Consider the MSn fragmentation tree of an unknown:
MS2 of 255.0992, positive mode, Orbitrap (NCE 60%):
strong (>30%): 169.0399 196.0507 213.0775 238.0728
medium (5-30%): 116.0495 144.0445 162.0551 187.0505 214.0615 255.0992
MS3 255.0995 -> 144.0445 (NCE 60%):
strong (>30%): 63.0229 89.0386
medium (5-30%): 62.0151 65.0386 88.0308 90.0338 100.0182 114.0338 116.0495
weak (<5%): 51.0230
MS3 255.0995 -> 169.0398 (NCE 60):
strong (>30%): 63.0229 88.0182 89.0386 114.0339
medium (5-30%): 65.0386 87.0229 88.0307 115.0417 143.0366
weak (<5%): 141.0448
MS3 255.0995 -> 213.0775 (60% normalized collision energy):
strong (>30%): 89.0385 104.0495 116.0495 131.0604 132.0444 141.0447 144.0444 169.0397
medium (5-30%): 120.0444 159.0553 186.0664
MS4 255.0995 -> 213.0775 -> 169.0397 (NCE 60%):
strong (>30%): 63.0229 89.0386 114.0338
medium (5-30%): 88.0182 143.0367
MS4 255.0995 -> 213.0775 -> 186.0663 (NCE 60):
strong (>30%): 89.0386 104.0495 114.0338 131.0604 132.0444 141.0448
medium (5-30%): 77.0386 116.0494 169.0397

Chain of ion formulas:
C12H11N6O+ -(CH2N2)-> C11H9N4O+ -(CH4N2)-> C10H5N2O+
C12H11N6O+ -(CH2N2)-> C11H9N4O+ -(CHN)-> C10H8N3O+
1. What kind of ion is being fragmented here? [M+H]+
2. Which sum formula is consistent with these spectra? C12H10N6O
3. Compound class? Organoheterocyclic compounds / Pteridines and derivatives
4. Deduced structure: Nc1nc(N)c2nc(-c3cccc(O)c3)cnc2n1
